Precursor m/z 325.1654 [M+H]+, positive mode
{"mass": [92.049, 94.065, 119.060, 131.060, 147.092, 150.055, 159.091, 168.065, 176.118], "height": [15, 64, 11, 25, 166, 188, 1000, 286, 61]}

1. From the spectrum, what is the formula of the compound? C18H20N4O2
2. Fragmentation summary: 159.091 C10H11N2+; 150.055 C8H8NO2+; 147.092 C9H11N2+
3. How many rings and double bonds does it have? 11
4. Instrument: Orbitrap ID-X
5. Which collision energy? 60% (normalized)
